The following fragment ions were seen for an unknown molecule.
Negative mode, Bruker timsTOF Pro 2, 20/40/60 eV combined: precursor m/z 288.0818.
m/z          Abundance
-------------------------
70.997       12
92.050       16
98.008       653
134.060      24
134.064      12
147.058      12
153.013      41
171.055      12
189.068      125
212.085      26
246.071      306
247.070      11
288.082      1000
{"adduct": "[M-H]-", "neutral_losses": "C2H2O (ketene) to 246.071", "formula": "C14H15N3O2S", "smiles": "CC(=O)Nc1cccc(C(=O)NCc2nc(C)cs2)c1"}
